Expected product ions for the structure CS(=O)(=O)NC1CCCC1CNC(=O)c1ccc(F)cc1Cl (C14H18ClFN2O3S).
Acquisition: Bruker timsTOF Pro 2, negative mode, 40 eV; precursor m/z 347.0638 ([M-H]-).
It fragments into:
- high (30-100%): 160.0429
- mid (5-30%): 172.0439, 139.0883, 93.9958
- low (0-5%): 269.0815, 217.0650, 128.9915, 78.9732
Ion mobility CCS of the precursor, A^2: 194.0
